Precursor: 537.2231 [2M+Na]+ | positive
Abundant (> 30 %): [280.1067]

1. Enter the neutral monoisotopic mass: 257.1164
2. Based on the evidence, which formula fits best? C14H15N3O2
3. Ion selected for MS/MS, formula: C28H30N6NaO4+
4. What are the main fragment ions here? 280.1067 C14H15N3NaO2+
5. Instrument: Bruker timsTOF Pro 2
6. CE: 40 eV
7. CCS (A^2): 239.7
